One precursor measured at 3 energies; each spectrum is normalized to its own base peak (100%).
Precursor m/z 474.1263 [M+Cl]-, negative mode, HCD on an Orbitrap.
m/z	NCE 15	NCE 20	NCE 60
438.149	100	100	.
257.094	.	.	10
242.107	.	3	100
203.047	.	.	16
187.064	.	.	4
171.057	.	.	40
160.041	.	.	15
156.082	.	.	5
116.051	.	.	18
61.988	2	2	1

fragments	438.149 C23H24N3O4S-; 116.051 C8H6N-
formula	C23H25N3O4S
smiles	CCc1noc(NC(C)=O)c1-c1ccc(C)c(S(=O)(=O)N2CCCc3ccccc32)c1
name	N-{3-ETHYL-4-[4-METHYL-3-(1,2,3,4-TETRAHYDROQUINOLINE-1-SULFONYL)PHENYL]-1,2-OXAZOL-5-YL}ACETAMIDE
